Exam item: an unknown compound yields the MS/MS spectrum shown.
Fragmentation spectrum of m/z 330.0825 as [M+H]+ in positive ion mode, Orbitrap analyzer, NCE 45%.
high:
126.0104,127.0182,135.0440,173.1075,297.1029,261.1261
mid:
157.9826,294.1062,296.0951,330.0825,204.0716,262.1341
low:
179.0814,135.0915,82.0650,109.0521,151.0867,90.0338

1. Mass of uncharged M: 329.0753
2. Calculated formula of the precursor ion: C17H17ClN3S+
3. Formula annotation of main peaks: 294.1062 C17H16N3S+, 173.1075 C11H13N2+, 157.9826 C6H5ClNS+, 127.0182 C6H6ClN+, 126.0104 C6H5ClN+
4. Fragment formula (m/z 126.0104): C6H5ClN+
5. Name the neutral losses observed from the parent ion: ClH (hydrogen chloride) to 294.1062
6. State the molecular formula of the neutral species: C17H16ClN3S
7. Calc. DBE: 11
8. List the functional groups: nitrile; thioether; pyridine; aryl chloride
9. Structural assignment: N#Cc1cc2c(nc1SCc1ccc(Cl)nc1)CCCCC2
